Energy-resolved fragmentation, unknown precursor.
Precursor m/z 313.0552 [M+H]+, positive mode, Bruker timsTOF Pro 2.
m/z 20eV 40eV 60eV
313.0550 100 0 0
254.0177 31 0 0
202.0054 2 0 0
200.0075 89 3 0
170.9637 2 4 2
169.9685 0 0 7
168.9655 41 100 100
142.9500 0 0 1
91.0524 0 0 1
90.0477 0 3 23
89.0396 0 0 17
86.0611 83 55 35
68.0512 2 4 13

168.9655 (C7H6Br+) becomes the base peak at high energy, while 313.0550 (C13H18BrN2O2+) holds that role at low energy.
- MolecularFormula: C13H17BrN2O2
- Structure, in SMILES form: OC1CNC(C(=O)N(C)Cc2ccc(Br)cc2)C1
